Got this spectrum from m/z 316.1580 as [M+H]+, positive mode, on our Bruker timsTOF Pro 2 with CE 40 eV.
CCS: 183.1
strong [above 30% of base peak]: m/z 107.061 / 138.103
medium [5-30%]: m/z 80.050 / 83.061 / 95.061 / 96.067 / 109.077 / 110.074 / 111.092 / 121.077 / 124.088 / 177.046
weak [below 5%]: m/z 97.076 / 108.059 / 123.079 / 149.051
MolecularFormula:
C16H18FN5O
Can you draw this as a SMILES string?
Cc1ccc(-c2noc(C(C)Nc3cnn(C)c3C)n2)cc1F
